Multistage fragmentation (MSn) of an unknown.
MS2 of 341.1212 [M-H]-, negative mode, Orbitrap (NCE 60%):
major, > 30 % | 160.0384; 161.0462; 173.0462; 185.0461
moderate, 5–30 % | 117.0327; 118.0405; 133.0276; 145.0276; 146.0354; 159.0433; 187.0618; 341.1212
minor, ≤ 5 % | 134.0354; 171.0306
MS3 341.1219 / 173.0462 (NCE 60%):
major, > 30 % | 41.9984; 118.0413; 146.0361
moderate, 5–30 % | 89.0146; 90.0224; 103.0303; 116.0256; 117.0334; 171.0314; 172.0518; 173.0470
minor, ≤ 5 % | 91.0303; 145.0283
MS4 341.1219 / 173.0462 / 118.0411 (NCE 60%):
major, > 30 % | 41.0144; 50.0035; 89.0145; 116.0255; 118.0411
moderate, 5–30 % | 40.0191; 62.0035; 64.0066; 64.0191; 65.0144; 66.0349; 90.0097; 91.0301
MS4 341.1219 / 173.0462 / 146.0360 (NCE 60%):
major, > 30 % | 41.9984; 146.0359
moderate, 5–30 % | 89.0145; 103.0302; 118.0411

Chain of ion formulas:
C18H15F2N4O-, minus C10H10F2 gives C8H5N4O-, minus C2HNO gives C6H4N3-
C18H15F2N4O-, minus C10H10F2 gives C8H5N4O-, minus CHN gives C7H4N3O-
Which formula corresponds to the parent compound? C18H16F2N4O. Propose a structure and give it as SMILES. O=c1[nH]cnc2c(N3CCC(c4ccc(F)c(F)c4)CC3)nccc12.
